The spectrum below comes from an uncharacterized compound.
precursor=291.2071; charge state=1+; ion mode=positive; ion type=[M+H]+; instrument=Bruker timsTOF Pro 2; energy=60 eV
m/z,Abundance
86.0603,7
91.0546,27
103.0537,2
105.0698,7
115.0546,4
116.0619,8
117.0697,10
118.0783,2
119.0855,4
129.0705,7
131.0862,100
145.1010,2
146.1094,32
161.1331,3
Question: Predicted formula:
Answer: C17H26N2O2
Question: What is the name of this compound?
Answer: N-[1-(4-tert-butylphenyl)ethyl]morpholine-3-carboxamide
Question: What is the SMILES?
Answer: CC(NC(=O)C1COCCN1)c1ccc(C(C)(C)C)cc1
